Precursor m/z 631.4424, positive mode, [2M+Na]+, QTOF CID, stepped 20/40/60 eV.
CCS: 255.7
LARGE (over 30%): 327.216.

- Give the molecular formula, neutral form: C17H28N4O
